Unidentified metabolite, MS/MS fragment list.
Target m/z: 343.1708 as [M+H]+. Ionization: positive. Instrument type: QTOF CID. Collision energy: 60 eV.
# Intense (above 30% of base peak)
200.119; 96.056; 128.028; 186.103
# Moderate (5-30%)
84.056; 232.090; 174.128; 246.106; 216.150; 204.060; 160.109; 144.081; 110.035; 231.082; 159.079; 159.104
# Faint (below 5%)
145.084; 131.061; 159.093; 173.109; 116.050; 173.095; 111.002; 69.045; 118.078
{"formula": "C17H22N6S", "smiles": "c1nc(CSc2nnc(-c3ccc(C(C)(C)C)cc3)n2C)n(C)n1"}
